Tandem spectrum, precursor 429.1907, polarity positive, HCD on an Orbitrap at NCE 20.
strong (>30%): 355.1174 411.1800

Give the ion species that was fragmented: [M+H]+. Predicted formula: C24H28O7. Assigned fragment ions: 411.1800 C24H27O6+, 355.1174 C20H19O6+. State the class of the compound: Organoheterocyclic compounds / Benzopyrans. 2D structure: COc1c(O)cc2oc3cc(O)c(CCC(C)(C)O)c(O)c3c(=O)c2c1CC=C(C)C. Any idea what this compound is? Cratoxylone. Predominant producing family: Clusiaceae.
